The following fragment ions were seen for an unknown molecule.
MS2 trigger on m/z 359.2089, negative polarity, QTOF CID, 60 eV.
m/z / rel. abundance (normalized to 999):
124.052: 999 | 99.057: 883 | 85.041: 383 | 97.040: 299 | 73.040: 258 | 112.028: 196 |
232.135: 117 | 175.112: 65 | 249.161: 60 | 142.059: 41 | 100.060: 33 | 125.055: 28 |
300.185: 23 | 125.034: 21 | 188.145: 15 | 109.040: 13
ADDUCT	[M-H]-
NEUTRAL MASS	360.2161
PRECURSOR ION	C19H27N4O3-
FRAGMENTS	124.052 C5H6N3O-, 99.057 C4H7N2O-, 97.040 C4H5N2O-, 85.041 C3H5N2O-, 73.040 C2H5N2O-
FORMULA	C19H28N4O3
RDBE	8
GROUPS	amide
NAME	2-[2-(adamantan-1-yl)acetamido]-N-[1-(3-methyl-1,2,4-oxadiazol-5-yl)ethyl]acetamide
SMILES	Cc1noc(C(C)NC(=O)CNC(=O)CC23CC4CC(CC(C4)C2)C3)n1
